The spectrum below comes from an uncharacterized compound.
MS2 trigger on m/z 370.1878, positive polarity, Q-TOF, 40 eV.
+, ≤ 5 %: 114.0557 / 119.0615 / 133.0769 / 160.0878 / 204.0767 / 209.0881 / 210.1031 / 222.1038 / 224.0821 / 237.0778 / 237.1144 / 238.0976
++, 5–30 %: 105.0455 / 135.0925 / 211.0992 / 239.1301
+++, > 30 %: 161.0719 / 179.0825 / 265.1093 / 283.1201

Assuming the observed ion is [M+H]+, M is 370.1878 - 1.0073 = 369.1805 Da.
Note: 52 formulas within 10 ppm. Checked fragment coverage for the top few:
C19H23N5O3 +1.2 ppm, 99%
C17H28N3O4P -3.3 ppm, 89%
C13H24N9O2P +4.0 ppm, 91%
Consensus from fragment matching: C19H23N5O3 (+1.2 ppm error, RDBE 11).
Fragment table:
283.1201 C15H15N4O2+, loss of morpholine (C4H9NO)
265.1093 C15H13N4O+, loss of C4H11NO2
239.1301 C14H15N4+, loss of C5H9NO3
211.0992 C12H11N4+, loss of C7H13NO3
179.0825 C9H11N2O2+, loss of C10H13N3O
161.0719 C9H9N2O+, loss of C10H15N3O2
135.0925 C8H11N2+, loss of C11H13N3O3
119.0615 C7H7N2+, loss of C12H17N3O3
105.0455 C6H5N2+, loss of C13H19N3O3
Matched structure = N-{[3-(morpholine-4-carbonyl)-4H,5H,6H,7H-pyrazolo[1,5-a]pyridin-5-yl]methyl}pyridine-2-carboxamide, C19H23N5O3, O=C(NCC1CCn2ncc(C(=O)N3CCOCC3)c2C1)c1ccccn1
